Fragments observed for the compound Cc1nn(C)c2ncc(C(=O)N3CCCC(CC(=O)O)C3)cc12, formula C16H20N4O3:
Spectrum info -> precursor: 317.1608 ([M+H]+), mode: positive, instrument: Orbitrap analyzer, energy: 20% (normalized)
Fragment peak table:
m/z (Th): 174.066,317.161,126.091,176.082
height: 100,80,12,5
